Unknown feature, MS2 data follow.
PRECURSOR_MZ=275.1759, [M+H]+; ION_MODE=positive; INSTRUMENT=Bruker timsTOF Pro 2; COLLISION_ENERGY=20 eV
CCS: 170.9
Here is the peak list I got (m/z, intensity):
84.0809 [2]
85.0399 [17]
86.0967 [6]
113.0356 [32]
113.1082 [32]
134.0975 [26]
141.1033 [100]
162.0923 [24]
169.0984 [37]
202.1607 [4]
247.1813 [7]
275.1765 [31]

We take [M+H]+, so the intact neutral weighs 275.1759 - 1.0073 = 274.1686 Da.
There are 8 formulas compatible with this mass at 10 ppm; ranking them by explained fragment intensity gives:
C16H22N2O2 +1.8 ppm, 95%
C13H23FN2O3 -2.4 ppm, 76%
C9H19FN8O +7.4 ppm, 73%
C9H22N8S -0.7 ppm, 20%
In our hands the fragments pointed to C16H22N2O2: +1.8 ppm, RDBE 7.
Fragment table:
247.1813 C15H23N2O+, loss of carbon monoxide (CO)
169.0984 C8H13N2O2+, loss of C8H10
162.0923 C10H12NO+, loss of C6H11NO
141.1033 C7H13N2O+, loss of C9H10O
134.0975 C9H12N+, loss of C7H11NO2
113.1082 C6H13N2+, loss of C10H10O2
113.0356 C4H5N2O2+, loss of C12H18
86.0967 C5H12N+, loss of C11H11NO2; leucine/isoleucine immonium
85.0399 C3H5N2O+, loss of C13H18O
Candidate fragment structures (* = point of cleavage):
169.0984 *C1NC(=O)C(CC(C)C)NC1=O
134.0975 *NC(*)c1ccc(C)c(C)c1
113.0356 *C1NC(=O)C(*)NC1=O
86.0967 *NC(*)CC(C)C
Name: (6R)-3-(3,4-dimethylphenyl)-6-(2-methylpropyl)piperazine-2,5-dione; Formula: C16H22N2O2; SMILES: O=C1NC(CC(C)C)C(=O)NC1c1ccc(C)c(C)c1
Note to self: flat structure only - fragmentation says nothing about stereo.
